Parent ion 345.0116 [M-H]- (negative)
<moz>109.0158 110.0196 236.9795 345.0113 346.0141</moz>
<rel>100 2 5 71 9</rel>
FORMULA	C13H11BrN6O
FRAGMENTS	109.0158 C3HN4O-
SMILES	Cc1cc(C(=O)Nc2nnc[nH]2)nn1-c1ccc(Br)cc1
INSTRUMENT	Bruker timsTOF Pro 2
COLLISION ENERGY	20 eV
CCS	173.3
